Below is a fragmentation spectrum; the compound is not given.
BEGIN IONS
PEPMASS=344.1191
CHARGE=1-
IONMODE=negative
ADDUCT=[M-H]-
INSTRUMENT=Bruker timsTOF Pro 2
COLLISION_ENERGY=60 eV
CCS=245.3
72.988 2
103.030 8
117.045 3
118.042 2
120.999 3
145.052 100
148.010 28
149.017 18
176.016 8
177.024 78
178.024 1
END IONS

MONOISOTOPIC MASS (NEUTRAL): 345.1259. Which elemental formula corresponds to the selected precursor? C16H18N5O2S-. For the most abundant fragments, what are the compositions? 177.024 C7H5N4S-, 145.052 C7H5N4-. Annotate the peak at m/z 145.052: C7H5N4-. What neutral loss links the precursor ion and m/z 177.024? C9H13NO2. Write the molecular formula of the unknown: C16H19N5O2S. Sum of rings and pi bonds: 10. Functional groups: lactam; thioether; pyridine. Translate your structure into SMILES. n1[nH]c(-c2ccccn2)nc1SC1CCN(C2CCOCC2)C1=O.
